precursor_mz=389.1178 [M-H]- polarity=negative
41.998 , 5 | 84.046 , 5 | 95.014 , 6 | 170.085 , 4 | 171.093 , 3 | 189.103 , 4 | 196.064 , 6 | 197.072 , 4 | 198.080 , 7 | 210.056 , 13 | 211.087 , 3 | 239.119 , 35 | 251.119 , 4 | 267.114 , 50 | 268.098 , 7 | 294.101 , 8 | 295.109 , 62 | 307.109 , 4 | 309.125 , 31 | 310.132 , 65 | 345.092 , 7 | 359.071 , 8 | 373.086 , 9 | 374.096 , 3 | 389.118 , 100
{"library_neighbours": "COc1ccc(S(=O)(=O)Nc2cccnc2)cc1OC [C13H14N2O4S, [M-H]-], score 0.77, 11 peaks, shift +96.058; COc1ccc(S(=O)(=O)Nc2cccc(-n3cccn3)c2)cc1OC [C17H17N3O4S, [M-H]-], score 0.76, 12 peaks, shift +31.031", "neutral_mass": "390.1249", "candidate_formulas": "C17H16F2N6O3 (-0.3 ppm), C19H22N2O5S (+0.3 ppm), C10H21F3N8OS2 (+4.9 ppm); 78 CHNOPSFCl formulas within 5 ppm", "formula": "C19H22N2O5S", "rdbe": "10", "smiles": "COc1ccc(S(=O)(=O)Nc2ccc(N3CCCC3=O)c(C)c2)cc1OC", "instrument": "Orbitrap ID-X, MSn scans merged into one pseudo-MS2", "collision_energy": "NCE 20/40/45/60 merged"}
